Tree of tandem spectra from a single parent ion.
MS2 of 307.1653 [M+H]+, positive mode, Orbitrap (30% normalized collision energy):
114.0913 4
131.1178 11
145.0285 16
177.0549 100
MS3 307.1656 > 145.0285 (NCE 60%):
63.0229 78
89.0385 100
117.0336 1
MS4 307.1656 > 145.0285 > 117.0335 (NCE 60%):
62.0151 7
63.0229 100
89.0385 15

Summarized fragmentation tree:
C16H23N2O4+ -(C7H18N2O2)-> C9H5O2+ -(CO)-> C8H5O+
{"formula": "C16H22N2O4", "smiles": "COc1cc(C=CC(=O)NCCCCNC(C)=O)ccc1O"}
